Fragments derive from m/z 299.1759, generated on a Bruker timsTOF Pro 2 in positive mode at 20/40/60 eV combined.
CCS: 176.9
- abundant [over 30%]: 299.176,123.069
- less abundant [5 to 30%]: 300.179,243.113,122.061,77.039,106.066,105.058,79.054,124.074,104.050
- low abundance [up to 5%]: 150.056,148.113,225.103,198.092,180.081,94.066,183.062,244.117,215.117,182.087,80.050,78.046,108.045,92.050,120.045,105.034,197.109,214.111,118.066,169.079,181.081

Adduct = [M+H]+
Formula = C18H22N2O2
Groups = amide; benzene ring; pyridine
Smiles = CCCCN(C(=O)c1cc(CC)[nH]c(=O)c1)c1ccccc1
Name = N-butyl-6-ethyl-2-oxo-N-phenyl-1,2-dihydropyridine-4-carboxamide
